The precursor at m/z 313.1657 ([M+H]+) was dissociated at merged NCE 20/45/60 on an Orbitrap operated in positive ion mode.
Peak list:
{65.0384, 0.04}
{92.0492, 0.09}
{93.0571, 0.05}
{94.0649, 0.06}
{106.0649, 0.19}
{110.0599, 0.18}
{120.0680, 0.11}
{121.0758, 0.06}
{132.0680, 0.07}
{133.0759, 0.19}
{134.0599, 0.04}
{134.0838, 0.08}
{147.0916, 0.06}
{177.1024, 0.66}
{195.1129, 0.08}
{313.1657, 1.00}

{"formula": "C17H20N4O2", "smiles": "Cc1cccc(C(=O)NCc2cccc(N3CCOCC3)n2)n1"}
